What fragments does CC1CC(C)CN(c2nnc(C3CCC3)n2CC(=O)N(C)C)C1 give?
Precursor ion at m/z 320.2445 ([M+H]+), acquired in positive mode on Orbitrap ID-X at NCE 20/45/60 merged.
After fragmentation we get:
320.2445 100
58.0652 48
292.2139 45
86.0601 27
44.0496 11
166.1342 7
219.1610 5
247.1560 4
